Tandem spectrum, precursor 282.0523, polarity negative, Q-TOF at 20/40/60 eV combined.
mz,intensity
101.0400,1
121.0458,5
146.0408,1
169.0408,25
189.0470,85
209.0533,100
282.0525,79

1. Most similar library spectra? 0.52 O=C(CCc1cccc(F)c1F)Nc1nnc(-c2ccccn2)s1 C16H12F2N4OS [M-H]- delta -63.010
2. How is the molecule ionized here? [M-H]-
3. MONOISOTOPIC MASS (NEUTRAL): 283.0591
4. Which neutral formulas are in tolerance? C12H11F2N3OS (+1.7 ppm), C9H10ClN7O2 (+4.0 ppm), C8H10N7O3P (+4.6 ppm), C8H18N3O2PS2 (+6.3 ppm), C12H8F3N3O2 (+9.6 ppm); 36 CHNOPSFCl formulas within 10 ppm
5. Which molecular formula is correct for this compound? C12H11F2N3OS
6. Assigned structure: Cc1nsc(NC(=O)c2ccc(C(C)(F)F)cc2)n1
